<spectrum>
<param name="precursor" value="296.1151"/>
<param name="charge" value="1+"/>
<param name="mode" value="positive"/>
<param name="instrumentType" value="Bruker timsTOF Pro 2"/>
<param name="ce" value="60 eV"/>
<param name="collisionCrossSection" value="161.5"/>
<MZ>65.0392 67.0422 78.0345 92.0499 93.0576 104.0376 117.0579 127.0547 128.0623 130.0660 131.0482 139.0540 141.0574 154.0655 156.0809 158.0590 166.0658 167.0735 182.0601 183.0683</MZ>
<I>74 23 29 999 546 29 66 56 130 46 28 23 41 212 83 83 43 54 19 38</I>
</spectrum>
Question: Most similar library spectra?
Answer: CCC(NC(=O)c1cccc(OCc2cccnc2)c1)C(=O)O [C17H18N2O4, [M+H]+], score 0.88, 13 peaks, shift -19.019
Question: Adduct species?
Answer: [M+H]+
Question: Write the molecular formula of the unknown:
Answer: C15H13N5O2
Question: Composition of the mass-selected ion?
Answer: C15H14N5O2+
Question: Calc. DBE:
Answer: 12
Question: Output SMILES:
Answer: O=C(Nc1nnc[nH]1)c1cccc(OCc2cccnc2)c1
